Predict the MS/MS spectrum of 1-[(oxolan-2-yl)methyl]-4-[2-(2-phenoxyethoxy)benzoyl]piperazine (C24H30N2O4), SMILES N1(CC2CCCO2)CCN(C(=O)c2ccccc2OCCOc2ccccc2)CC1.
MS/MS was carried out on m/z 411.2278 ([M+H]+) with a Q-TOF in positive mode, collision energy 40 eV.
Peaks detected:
[77.0391 | 0.10 C6H5+; 91.0545 | 0.31 C7H7+; 93.0698 | 0.02 C7H9+; 95.0495 | 1.00 C6H7O+; 107.0496 | 0.07 C7H7O+; 119.0496 | 0.81 C8H7O+; 121.0290 | 0.11 C7H5O2+; 121.0654 | 0.09 C8H9O+; 123.0447 | 0.18 C7H7O2+; 147.0444 | 0.16 C9H7O2+; 169.1345 | 0.02 C9H17N2O+; 223.0753 | 0.04 C15H11O2+; 241.0866 | 0.16 C15H13O3+; 368.1862 | 0.02 C22H26NO4+]
